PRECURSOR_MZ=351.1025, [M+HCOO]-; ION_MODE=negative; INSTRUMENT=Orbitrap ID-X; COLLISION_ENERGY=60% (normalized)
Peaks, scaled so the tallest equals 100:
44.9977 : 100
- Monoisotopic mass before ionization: 306.1038
- Give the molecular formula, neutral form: C15H18N2O3S
- Best-matching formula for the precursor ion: C16H19N2O5S-
- Structural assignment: S(=O)(=O)(CC(C)C)C1CN(C(=O)c2ccc(C#N)cc2)C1
